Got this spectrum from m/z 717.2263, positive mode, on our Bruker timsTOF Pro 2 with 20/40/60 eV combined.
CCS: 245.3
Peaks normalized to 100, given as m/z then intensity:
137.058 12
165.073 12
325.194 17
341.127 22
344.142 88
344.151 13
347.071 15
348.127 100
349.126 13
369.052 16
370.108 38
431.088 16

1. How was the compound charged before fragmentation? [2M+Na]+
2. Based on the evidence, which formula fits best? C18H21NO4S
3. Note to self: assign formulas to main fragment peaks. 370.108 C18H21NNaO4S+
4. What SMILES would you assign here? COc1cc(CNC(=O)C(C)Sc2ccc(OC)cc2)ccc1O
